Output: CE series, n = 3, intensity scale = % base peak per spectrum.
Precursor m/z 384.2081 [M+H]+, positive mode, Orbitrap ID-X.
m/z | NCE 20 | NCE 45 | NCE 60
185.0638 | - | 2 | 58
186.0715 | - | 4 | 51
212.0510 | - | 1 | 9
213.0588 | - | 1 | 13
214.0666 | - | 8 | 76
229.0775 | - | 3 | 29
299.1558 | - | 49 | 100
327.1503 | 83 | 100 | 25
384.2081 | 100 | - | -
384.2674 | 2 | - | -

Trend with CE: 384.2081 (C22H27FN3O2+) dominant early, 299.1558 (C18H20FN2O+) dominant late.
Fragments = 327.1503 C19H20FN2O2+; 299.1558 C18H20FN2O+; 229.0775 C13H10FN2O+; 214.0666 C13H9FNO+; 213.0588 C13H8FNO+; 186.0715 C12H9FN+; 185.0638 C12H8FN+
Formula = C22H26FN3O2
Name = Losmapimod
Smiles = c1(-c2cc(C(=O)NC3CC3)cc(F)c2C)ccc(C(=O)NCC(C)(C)C)cn1
